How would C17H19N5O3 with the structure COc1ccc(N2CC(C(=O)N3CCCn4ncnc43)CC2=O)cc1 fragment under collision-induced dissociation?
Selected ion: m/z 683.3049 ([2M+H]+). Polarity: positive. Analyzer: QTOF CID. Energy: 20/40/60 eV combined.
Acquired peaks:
strong (>30%): 342.158
medium (5-30%): 125.081 179.093 207.088 218.081
weak (<5%): 136.075 190.092 191.092
Collision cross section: 267.4
